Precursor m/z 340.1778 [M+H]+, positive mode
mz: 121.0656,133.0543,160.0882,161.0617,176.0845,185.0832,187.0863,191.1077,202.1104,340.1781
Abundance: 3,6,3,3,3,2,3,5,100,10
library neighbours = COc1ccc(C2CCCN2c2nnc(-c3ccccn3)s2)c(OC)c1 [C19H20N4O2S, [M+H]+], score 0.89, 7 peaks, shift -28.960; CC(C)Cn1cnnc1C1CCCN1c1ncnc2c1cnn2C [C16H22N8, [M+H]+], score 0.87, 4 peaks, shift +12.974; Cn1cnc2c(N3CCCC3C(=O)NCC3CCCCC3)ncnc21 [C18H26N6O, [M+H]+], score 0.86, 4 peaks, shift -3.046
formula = C18H21N5O2
smiles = COc1ccc(C2CCCN2c2ncnc3c2cnn3C)c(OC)c1
instrument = Bruker timsTOF Pro 2
collision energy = 20/40/60 eV combined
ccs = 178.4
